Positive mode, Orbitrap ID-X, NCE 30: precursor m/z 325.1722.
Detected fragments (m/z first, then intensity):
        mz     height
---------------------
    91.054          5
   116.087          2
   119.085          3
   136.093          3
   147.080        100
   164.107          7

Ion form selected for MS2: [M+H]+. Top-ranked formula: C17H22F2N2O2. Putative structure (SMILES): O=C(NCC1CCOc2ccccc21)NC1CCC(F)(F)CC1.
